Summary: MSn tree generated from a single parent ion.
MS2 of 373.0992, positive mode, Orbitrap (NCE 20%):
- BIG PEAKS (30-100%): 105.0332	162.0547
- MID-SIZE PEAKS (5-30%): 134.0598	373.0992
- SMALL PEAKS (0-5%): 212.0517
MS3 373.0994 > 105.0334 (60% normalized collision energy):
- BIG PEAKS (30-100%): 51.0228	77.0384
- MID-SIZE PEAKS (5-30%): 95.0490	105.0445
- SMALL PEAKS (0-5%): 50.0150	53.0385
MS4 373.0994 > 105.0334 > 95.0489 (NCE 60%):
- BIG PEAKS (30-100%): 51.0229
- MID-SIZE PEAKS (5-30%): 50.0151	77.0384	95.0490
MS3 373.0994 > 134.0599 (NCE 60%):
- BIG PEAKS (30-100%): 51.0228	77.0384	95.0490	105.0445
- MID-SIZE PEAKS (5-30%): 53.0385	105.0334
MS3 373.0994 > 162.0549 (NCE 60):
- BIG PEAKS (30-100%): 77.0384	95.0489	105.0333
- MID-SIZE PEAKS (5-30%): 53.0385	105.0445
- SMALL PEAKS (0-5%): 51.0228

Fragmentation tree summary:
C19H15F2N2O4+ -(C12H10F2N2O3)-> C7H5O+
C19H15F2N2O4+ -(C11H7F2NO3)-> C8H8NO+
C19H15F2N2O4+ -(C10H7F2NO2)-> C9H8NO2+
Precursor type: [M+H]+
Deduce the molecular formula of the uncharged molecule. C19H14F2N2O4
Which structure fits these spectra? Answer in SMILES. O=C(CNC(=O)c1ccccc1)OCc1cc(-c2ccc(F)cc2F)on1
